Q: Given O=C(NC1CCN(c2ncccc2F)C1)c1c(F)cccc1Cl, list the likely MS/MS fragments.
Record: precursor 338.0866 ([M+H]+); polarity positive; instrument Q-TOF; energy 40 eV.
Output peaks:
pic 125.0515 / 345 <C6H6FN2+>; pic 129.0702 / 197; pic 130.0780 / 542; pic 156.9856 / 999 <C7H3ClFO+>; pic 165.0828 / 453 <C9H10FN2+>
CCS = 169.8
